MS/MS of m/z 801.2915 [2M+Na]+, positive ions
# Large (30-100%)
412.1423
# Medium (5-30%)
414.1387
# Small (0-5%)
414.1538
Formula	C18H23N5O3S
Instrument	Bruker timsTOF Pro 2
Collision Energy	40 eV
Ccs	277.7
